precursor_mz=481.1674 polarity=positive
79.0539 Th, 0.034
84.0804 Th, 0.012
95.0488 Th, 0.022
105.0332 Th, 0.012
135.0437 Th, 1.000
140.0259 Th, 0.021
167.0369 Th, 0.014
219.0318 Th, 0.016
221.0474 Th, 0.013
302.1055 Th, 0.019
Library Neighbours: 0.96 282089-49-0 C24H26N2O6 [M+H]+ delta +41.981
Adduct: [M]+
Neutral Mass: 481.1678
Candidate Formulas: C33H23NO3 (+0.3 ppm), C19H30Cl2F5N3O (-1.4 ppm), C22H31ClF3NO3S (+3.0 ppm), C18H27F3N5O5P (-4.7 ppm), C12H23F4N9O7 (+4.8 ppm); 142 CHNOPSFCl formulas within 5 ppm
Formula: C33H23NO3
Precursor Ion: C33H23NO3+
Instrument: Orbitrap ID-X
Collision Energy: 60% (normalized)
